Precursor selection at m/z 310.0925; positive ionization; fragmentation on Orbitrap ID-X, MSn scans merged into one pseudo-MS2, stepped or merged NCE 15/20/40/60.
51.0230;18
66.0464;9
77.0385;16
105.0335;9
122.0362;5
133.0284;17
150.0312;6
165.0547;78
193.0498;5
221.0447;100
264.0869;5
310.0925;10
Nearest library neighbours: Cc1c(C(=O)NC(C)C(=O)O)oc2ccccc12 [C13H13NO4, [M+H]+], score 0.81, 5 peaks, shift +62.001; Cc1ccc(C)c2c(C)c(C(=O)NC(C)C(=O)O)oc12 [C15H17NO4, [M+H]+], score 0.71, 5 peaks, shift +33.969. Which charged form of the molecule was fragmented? [M+H]+. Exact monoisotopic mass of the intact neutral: 309.0849. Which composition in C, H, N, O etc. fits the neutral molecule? C14H15NO7. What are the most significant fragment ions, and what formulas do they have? 221.0447 C11H9O5+, 165.0547 C9H9O3+, 77.0385 C6H5+. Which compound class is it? Organoheterocyclic compounds > Benzopyrans > 1-benzopyrans. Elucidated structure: COc1c(O)c(C)cc2oc(NC(C)C(=O)O)c(O)c(=O)c12.
